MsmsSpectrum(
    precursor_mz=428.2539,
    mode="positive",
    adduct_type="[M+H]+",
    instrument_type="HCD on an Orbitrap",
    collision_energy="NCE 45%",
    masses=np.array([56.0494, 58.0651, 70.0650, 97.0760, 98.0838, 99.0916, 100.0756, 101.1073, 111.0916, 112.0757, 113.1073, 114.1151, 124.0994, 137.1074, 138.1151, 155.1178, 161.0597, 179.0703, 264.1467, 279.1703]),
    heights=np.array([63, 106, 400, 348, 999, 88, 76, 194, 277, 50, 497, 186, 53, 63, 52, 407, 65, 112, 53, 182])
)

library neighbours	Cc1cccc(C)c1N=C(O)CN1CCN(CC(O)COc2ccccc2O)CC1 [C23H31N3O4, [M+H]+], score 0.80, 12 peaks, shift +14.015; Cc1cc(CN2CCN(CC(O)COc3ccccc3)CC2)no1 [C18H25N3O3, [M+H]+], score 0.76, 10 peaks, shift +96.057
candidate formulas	C24H33N3O4 (-1.1 ppm), C19H33F4N3O3 (+1.9 ppm), C25H29N7 (-4.3 ppm); 33 CHNOPSFCl formulas within 5 ppm
formula	C24H33N3O4
fragments	155.1178 C8H15N2O+; 113.1073 C6H13N2+; 98.0838 C5H10N2+
class	Anisoles
smiles	Cc1cccc(C)c1NC(=O)CN1CCN(CC(O)COc2ccccc2OC)CC1
name	ranolazine
